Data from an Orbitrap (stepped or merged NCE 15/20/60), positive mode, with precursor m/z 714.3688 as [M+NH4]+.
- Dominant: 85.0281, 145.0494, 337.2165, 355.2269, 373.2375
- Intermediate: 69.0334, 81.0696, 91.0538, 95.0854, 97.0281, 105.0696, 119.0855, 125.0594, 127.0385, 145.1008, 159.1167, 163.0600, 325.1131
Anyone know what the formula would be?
C35H52O14
Structure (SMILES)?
CC12CCC(OC3OC(CO)C(O)C(O)C3OC3OC(CO)C(O)C(O)C3O)CC1=CCC1C2CCC2(C)C(C3=CC(=O)OC3)CCC12O
Library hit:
Xysmalorin
Taxonomic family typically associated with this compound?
Apocynaceae
